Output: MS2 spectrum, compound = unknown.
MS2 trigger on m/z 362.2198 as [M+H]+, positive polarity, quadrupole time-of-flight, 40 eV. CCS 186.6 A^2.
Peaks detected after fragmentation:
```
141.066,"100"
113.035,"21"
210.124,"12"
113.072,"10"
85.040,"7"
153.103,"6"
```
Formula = C18H27N5O3
Smiles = CN(C)Cc1cc(OC2CCN(CCCN3C(=O)CNC3=O)C2)ccn1
